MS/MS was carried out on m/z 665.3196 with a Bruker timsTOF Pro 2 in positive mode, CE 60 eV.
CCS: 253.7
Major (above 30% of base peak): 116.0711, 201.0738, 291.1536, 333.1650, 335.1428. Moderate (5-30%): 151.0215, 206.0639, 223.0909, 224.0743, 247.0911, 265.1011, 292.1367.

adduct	[2M+H]+
formula	C18H24N2O2S
fragments	291.1536 C16H23N2OS+; 247.0911 C13H15N2OS+; 201.0738 C13H13S+
groups	amide; thioether; benzene ring
smiles	CC(=O)N1CC(NC(=O)c2cc(C)ccc2SC2CCCC2)C1
name	N-(1-acetylazetidin-3-yl)-2-(cyclopentylsulfanyl)-5-methylbenzamide
